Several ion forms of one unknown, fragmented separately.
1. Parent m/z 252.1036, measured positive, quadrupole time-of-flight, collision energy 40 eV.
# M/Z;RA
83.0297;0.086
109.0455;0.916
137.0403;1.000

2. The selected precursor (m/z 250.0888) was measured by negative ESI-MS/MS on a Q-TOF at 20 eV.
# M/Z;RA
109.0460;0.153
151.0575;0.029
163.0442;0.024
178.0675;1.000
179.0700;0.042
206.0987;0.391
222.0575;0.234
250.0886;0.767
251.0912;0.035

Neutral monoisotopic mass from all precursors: 251.0963 from 252.1036 as [M+H]+, 251.0961 from 250.0888 as [M-H]-.
Formula: C13H14FNO3
Fragments: from the [M+H]+ precursor, 137.0403 C8H6FO+; 109.0455 C7H6F+
Smiles: Cc1ccc(C(=O)NC2(C(=O)O)CCC2)cc1F
Name: 1-(3-fluoro-4-methylbenzamido)cyclobutane-1-carboxylic acid
